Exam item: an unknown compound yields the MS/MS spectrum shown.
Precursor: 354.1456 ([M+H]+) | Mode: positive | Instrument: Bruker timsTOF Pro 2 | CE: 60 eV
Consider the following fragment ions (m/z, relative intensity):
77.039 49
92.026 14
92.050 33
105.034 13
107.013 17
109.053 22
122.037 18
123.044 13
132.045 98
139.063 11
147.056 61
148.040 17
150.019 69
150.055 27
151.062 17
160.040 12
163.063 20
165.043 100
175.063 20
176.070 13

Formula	C19H19N3O4
Smiles	COc1ccc(OC)c(NC(=O)CCn2ncc(=O)c3ccccc32)c1
